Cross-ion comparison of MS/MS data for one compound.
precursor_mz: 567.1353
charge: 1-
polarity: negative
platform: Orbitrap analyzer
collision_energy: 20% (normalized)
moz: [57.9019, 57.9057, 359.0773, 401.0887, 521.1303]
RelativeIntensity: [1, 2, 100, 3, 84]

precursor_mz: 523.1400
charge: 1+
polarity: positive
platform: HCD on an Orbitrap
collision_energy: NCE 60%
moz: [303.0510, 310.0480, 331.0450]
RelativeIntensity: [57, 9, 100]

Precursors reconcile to 522.1371 from 567.1353 as [M+HCOO]-; 522.1327 from 523.1400 as [M+H]+.
1. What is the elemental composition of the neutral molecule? C24H26O13
2. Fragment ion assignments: from the [M+H]+ precursor, 331.0450 C16H11O8+, 310.0480 C17H10O6+, 303.0510 C15H11O7+
3. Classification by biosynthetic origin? Shikimates and Phenylpropanoids / Isoflavonoids / Isoflavones
4. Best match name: Iridin
5. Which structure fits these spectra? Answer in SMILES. COc1cc(-c2coc3cc(OC4OC(CO)C(O)C(O)C4O)c(OC)c(O)c3c2=O)cc(O)c1OC
